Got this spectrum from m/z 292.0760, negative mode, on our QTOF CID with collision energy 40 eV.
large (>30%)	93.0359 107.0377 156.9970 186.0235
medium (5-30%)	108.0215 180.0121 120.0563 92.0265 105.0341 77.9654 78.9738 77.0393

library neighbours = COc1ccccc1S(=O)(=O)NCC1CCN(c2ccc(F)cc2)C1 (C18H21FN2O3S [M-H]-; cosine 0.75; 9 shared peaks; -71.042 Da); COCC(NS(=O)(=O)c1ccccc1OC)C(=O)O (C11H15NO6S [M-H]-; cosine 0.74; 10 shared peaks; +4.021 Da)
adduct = [M-H]-
formula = C13H15N3O3S
fragments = 186.0235 C7H8NO3S-; 180.0121 C8H6NO2S-; 156.9970 C6H5O3S-; 120.0563 C6H6N3-; 93.0359 C6H5O-
smiles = COc1ccccc1S(=O)(=O)N1CC(c2cc[nH]n2)C1
